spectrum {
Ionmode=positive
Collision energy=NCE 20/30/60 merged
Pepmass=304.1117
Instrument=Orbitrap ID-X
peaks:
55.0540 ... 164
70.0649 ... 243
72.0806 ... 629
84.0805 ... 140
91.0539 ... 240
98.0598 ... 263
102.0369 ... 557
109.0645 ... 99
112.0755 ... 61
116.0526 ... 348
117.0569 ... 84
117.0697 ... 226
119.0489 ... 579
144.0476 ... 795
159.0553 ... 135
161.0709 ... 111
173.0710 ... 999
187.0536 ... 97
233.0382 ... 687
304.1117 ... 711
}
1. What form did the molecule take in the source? [M+H]+
2. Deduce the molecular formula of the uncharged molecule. C15H17N3O2S
3. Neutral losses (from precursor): C4H9N (pyrrolidine) to 233.0382
4. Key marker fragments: 70.0649 = pyrrolinium (proline/pyrrolidine immonium)
5. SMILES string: Cc1cccc(-c2nnc(SCC(=O)N3CCCC3)o2)c1
